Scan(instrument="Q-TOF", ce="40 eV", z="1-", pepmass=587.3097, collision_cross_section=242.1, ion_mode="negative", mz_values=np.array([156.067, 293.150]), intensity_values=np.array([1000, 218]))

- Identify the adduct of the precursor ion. [2M-H]-
- Suggest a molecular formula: C15H22N2O4
- What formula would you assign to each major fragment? 293.150 C15H21N2O4-, 156.067 C7H10NO3-
- How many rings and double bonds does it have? 6
- Structure, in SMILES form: O=C(NC1CC2(CCC2)C1)N1CC2COCC2(C(=O)O)C1
